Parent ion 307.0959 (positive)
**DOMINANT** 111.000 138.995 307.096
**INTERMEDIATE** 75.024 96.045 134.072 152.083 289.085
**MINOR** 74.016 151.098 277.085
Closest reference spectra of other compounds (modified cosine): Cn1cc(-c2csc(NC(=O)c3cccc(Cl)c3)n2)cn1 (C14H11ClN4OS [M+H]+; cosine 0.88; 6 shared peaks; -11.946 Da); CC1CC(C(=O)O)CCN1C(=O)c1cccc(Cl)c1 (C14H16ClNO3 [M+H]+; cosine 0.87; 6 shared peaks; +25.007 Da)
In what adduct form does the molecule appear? [M+H]+
Monoisotopic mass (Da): 306.0884
Which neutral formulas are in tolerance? C14H15ClN4O2 (+0.9 ppm), C12H16F6S (+3.0 ppm), C13H20Cl2N2O2 (-5.1 ppm), C11H21ClF2O3S (+6.0 ppm), C6H20Cl2N8S (-7.3 ppm); 66 CHNOPSFCl formulas within 10 ppm
State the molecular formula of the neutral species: C14H15ClN4O2
What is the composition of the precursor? C14H16ClN4O2+
For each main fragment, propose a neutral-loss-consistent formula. 289.085 C14H14ClN4O+; 138.995 C7H4ClO+; 111.000 C6H4Cl+
2D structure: O=C(NCc1nnc(C2CCCO2)[nH]1)c1cccc(Cl)c1
Which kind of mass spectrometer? Bruker timsTOF Pro 2
Collision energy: 20/40/60 eV combined
Collision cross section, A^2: 175.2
